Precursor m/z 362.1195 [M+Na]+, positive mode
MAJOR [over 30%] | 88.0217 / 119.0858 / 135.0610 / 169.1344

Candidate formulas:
C17H22FNO3S (-0.5 ppm), C10H19F2N7O2S (+4.1 ppm), C16H21NO7 (-4.5 ppm), C12H25N3O4S2 (+4.8 ppm); 24 CHNOPSFCl formulas within 5 ppm
Q: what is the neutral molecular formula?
C17H22FNO3S
Please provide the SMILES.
Fc1ccccc1C1CCN(C(=O)C(C)(C)OC(C)=O)CCS1
MS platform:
Orbitrap ID-X
CE:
NCE 60%
